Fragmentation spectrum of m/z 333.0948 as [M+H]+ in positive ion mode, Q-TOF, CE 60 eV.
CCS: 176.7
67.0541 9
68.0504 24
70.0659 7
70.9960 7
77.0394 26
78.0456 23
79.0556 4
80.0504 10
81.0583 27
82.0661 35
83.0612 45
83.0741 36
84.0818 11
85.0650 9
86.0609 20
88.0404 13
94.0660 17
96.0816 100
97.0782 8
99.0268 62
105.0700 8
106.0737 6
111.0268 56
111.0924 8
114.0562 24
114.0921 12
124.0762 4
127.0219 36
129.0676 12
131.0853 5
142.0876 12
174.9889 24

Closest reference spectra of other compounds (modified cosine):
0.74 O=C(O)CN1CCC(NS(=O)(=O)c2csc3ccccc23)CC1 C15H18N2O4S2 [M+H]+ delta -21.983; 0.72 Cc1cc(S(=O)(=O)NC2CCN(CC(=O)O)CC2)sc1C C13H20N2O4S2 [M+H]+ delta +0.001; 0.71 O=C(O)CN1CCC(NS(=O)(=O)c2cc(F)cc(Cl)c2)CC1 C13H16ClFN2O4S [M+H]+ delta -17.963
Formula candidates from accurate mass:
C13H20N2O4S2 (+3.2 ppm), C13H20F4OS2 (-5.0 ppm), C13H23ClF2OS2 (+8.5 ppm), C9H22FN4O2PS2 (-9.2 ppm); 89 CHNOPSFCl formulas within 10 ppm
What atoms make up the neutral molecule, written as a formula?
C13H20N2O4S2
Can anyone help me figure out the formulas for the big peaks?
111.0268 C6H7S+, 99.0268 C5H7S+, 96.0816 C6H10N+, 83.0741 C5H9N+, 83.0612 C4H7N2+, 82.0661 C5H8N+, 81.0583 C5H7N+, 77.0394 C6H5+
Interpret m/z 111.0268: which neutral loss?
C7H14N2O4S
Q: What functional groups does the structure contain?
carboxylic acid; tertiary amine; sulfonamide; piperidine; thiophene
Annotation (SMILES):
Cc1cc(C)c(S(=O)(=O)NC2CCN(CC(=O)O)CC2)s1
